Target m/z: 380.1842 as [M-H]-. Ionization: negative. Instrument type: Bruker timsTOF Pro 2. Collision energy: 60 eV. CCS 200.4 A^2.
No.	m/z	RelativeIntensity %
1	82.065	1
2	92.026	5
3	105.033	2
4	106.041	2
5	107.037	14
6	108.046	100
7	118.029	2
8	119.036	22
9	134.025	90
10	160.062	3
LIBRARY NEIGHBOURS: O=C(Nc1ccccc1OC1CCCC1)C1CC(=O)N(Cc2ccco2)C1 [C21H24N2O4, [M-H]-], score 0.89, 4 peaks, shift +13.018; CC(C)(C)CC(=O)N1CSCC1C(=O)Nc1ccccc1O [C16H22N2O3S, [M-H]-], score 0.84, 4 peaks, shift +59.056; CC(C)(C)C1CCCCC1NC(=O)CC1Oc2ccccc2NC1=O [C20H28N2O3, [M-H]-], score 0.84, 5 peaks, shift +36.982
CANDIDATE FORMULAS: C19H23N7O2 (+0.4 ppm), C13H28ClF4N5O (-1.0 ppm), C15H29ClFN5O3 (-7.4 ppm); 58 CHNOPSFCl formulas within 10 ppm
FORMULA: C19H23N7O2
FRAGMENTS: 134.025 C7H4NO2-; 119.036 C5H3N4-; 108.046 C6H6NO-
SMILES: N1(c2ccc3nncn3n2)CCN(CC(=O)Nc2ccccc2OCC)CC1
